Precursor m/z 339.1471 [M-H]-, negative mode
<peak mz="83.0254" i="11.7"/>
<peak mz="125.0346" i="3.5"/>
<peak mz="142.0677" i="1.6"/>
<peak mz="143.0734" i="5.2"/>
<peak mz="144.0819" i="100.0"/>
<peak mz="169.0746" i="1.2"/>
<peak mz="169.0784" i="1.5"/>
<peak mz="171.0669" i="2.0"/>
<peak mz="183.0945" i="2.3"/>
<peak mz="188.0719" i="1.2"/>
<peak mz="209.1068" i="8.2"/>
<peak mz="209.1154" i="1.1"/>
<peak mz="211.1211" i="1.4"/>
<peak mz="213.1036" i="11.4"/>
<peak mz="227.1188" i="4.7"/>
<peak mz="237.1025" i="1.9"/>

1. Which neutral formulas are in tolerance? C18H20N4O3 (+2.5 ppm), C10H25ClN8OS (-4.9 ppm), C13H26FN2O5P (-5.8 ppm), C13H20F4N4O2 (+6.3 ppm), C15H21F5N2O (-8.9 ppm); 48 CHNOPSFCl formulas within 10 ppm
2. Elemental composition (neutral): C18H20N4O3
3. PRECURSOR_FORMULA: C18H19N4O3-
4. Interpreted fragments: 227.1188 C14H15N2O-; 213.1036 C13H13N2O-; 209.1068 C14H13N2-; 144.0819 C10H10N-; 125.0346 C5H5N2O2-; 83.0254 C3H3N2O-
5. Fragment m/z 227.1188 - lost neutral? C4H4N2O2
6. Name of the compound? 4,5-dimethyl-2-[2-(5-methyl-1,3,4-oxadiazol-2-yl)morpholine-4-carbonyl]-1H-indole
7. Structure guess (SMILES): c1cc2[nH]c(C(=O)N3CCOC(c4nnc(C)o4)C3)cc2c(C)c1C
8. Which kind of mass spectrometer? Bruker timsTOF Pro 2
9. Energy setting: 40 eV
10. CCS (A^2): 182.3
